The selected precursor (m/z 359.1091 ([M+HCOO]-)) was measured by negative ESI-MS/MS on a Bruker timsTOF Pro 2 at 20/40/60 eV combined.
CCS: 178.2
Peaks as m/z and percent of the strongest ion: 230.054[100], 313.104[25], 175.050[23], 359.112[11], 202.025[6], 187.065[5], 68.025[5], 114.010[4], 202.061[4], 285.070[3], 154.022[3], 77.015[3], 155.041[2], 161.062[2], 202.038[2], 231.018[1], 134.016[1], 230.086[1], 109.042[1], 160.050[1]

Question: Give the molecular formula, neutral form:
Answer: C12H13F3N6O
Question: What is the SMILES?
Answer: OC1(Cn2ccnn2)CCN(c2nccc(C(F)(F)F)n2)C1
